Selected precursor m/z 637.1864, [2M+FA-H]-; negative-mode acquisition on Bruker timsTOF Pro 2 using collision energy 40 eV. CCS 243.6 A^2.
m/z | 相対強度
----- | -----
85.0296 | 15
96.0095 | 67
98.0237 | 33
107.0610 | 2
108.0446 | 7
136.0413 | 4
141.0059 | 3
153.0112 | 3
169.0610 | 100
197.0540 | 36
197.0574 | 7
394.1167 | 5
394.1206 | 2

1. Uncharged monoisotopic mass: 296.0928
2. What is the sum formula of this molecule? C14H17ClN2O3
3. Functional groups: amide; alcohol; secondary amine; benzene ring; morpholine; aryl chloride
4. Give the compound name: 3-[2-(3-chlorophenyl)morpholine-4-carbonyl]azetidin-3-ol
5. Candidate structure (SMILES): O=C(N1CCOC(c2cccc(Cl)c2)C1)C1(O)CNC1
